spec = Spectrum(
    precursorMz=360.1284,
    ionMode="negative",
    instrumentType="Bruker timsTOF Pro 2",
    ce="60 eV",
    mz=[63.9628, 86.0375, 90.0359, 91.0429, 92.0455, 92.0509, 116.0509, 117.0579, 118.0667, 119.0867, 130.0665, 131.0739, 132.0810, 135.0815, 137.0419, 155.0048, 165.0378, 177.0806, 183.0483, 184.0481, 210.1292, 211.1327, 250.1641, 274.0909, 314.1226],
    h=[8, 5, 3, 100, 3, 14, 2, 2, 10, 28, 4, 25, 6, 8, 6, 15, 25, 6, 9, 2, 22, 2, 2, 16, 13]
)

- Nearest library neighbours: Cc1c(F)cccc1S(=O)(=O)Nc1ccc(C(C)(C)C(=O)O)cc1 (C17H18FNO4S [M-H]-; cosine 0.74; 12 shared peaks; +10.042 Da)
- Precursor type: [M-H]-
- Uncharged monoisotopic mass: 361.1348
- Formulas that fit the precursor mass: C19H23NO4S (+2.5 ppm), C22H20ClN3 (+3.0 ppm), C9H25Cl2N9S (+7.2 ppm); 79 CHNOPSFCl formulas within 10 ppm
- Candidate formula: C19H23NO4S
- Ion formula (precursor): C19H22NO4S-
- Anyone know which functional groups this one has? carboxylic acid, aniline nitrogen, sulfonamide, benzene ring
- SMILES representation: Cc1cc(C)c(S(=O)(=O)Nc2ccc(C(C)(C)C(=O)O)cc2)c(C)c1
